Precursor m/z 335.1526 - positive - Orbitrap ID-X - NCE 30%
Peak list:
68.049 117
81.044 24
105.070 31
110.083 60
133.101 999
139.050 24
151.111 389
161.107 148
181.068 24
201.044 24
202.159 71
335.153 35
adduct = [M+H]+
neutral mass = 334.1463
precursor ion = C16H23N4O2S+
fragments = 133.101 C10H13+; 68.049 C4H6N+
formula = C16H22N4O2S
rdbe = 8
groups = sulfonamide, benzene ring, pyrrolidine
smiles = Cc1cc(C)c(C)c(S(=O)(=O)N2CCC(n3ccnn3)C2)c1C
